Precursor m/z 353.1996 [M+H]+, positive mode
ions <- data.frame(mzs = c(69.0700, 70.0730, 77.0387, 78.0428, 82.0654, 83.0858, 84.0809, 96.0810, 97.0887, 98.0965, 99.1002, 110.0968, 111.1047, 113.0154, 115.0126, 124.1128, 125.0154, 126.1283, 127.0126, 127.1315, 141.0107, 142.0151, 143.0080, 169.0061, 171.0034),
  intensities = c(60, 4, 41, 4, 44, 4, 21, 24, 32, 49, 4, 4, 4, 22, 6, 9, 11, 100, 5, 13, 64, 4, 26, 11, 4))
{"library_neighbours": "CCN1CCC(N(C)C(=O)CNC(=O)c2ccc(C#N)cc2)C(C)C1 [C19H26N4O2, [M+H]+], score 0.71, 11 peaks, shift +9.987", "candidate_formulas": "C19H29ClN2O2 (+1.6 ppm), C14H29FN4O3S (-6.0 ppm), C16H29FO7 (+7.4 ppm), C13H28N4O7 (-9.9 ppm); 40 CHNOPSFCl formulas within 10 ppm", "formula": "C19H29ClN2O2", "smiles": "CCOc1c(Cl)cccc1CC(=O)N(C)C1CCN(CC)CC1C", "instrument": "Bruker timsTOF Pro 2", "collision_energy": "60 eV", "ccs": "178.7"}
